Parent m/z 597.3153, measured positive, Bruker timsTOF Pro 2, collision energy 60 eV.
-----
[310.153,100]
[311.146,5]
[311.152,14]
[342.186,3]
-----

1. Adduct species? [2M+Na]+
2. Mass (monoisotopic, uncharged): 287.1634
3. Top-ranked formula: C16H21N3O2
4. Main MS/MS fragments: 310.153 C16H21N3NaO2+
